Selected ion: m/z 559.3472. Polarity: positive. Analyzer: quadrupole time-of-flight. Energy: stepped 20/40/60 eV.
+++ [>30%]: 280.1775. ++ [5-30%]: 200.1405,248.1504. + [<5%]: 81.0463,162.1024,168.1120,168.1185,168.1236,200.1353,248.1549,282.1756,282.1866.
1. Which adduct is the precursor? [2M+H]+
2. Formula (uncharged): C13H21N5O2
3. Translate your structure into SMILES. COCCN1C(=O)NC2CN(Cc3cc[nH]n3)CCC21
4. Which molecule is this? rac-(3aR,7aS)-1-(2-methoxyethyl)-5-[(1H-pyrazol-3-yl)methyl]-octahydro-1H-imidazo[4,5-c]pyridin-2-one
